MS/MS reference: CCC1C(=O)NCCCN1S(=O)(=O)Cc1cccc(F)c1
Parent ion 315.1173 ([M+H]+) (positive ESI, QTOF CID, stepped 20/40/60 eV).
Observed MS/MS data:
83.030 9
109.045 100
141.103 3
152.088 4
180.119 34
223.161 13
244.081 2
251.156 4
287.123 20
CCS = 164.8
